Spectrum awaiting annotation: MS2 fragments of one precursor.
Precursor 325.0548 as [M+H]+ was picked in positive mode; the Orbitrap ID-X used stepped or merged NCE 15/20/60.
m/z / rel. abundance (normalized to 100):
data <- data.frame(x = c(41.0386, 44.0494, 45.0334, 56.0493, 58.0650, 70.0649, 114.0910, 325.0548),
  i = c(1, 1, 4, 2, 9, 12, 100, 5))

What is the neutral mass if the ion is [M+H]+? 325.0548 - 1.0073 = 324.0475 Da.
The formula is C14H17BrN2O2 (+0.6 ppm, RDBE 7).
Candidate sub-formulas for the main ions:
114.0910 C6H12NO+, loss of C8H6BrNO
70.0649 C4H8N+, loss of C10H10BrNO2
58.0650 C3H8N+, loss of C11H10BrNO2
45.0334 C2H5O+, loss of C12H13BrN2O
Final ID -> OCCN(CCc1nc2cc(Br)ccc2o1)C1CC1 | C14H17BrN2O2
